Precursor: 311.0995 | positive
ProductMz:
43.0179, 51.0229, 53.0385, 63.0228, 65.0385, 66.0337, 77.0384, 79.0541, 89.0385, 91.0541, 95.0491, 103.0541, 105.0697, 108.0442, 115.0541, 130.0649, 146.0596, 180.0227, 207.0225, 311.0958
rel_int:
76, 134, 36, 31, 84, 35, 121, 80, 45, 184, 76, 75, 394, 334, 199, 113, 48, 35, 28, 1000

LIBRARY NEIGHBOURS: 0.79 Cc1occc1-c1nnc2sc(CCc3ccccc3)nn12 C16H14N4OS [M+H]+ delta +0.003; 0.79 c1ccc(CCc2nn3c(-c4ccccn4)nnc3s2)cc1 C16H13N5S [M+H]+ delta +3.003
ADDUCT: [M+H]+
FORMULA: C15H13F3N2O2
INSTRUMENT: Orbitrap ID-X, MSn scans merged into one pseudo-MS2
COLLISION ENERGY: stepped or merged NCE 20/40/45/60
